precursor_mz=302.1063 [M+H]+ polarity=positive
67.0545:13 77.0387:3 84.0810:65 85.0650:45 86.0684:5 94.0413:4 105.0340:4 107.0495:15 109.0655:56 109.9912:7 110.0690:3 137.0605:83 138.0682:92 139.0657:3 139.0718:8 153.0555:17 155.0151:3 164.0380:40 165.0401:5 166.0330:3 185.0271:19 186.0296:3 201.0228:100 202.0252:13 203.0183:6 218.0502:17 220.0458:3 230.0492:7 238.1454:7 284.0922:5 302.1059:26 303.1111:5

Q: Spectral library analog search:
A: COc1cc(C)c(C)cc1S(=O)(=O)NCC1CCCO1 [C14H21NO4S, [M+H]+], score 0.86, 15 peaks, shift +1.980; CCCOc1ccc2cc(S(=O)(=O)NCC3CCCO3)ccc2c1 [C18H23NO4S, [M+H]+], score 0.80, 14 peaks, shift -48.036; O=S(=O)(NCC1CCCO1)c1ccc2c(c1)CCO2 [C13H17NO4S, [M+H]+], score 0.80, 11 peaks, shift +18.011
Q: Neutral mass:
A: 301.0984
Q: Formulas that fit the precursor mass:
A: C13H19NO5S (+2.1 ppm), C11H16FN5O2S (-6.1 ppm), C19H12FN3 (-8.3 ppm), C10H23NO5S2 (-9.1 ppm), C8H17F2N5O3S (-9.9 ppm); 36 CHNOPSFCl formulas within 10 ppm
Q: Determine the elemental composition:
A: C13H19NO5S
Q: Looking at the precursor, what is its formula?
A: C13H20NO5S+
Q: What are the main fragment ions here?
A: 201.0228 C8H9O4S+, 185.0271 C8H9O3S+, 164.0380 C5H10NO3S+, 138.0682 C8H10O2+, 137.0605 C8H9O2+, 109.0655 C7H9O+, 85.0650 C5H9O+, 84.0810 C5H10N+
Q: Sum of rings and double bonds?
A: 5
Q: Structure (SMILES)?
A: COc1ccc(OC)c(S(=O)(=O)NCC2CCCO2)c1
Q: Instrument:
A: Bruker timsTOF Pro 2
Q: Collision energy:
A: 20 eV
Q: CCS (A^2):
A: 163.9
